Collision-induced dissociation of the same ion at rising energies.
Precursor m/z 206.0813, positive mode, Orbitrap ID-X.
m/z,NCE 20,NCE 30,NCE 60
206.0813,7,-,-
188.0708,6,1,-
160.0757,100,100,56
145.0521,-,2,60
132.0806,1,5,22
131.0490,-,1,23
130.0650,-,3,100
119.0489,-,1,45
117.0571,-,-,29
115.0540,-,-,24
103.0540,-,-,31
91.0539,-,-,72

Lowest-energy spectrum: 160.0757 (C10H10NO+) on top. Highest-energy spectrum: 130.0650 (C9H8N+) on top.
1. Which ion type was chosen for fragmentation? [M+H]+
2. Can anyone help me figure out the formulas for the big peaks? 160.0757 C10H10NO+; 145.0521 C9H7NO+; 132.0806 C9H10N+; 131.0490 C9H7O+; 130.0650 C9H8N+; 119.0489 C8H7O+; 117.0571 C8H7N+; 115.0540 C9H7+
3. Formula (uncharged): C11H11NO3
4. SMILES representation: O=C(O)CN1CCc2ccccc2C1=O
